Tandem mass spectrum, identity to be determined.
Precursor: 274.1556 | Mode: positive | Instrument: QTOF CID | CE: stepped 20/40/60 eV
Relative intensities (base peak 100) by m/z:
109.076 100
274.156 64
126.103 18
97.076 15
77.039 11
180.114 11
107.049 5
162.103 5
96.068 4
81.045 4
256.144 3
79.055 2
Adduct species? [M+H]+. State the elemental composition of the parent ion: C15H20N3O2+. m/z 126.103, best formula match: C6H12N3+. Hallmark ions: 77.039 = phenyl. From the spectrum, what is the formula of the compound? C15H19N3O2. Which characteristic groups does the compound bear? amide, benzene ring, imidazole. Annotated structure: Cn1ccnc1CCNC(=O)CCOc1ccccc1.
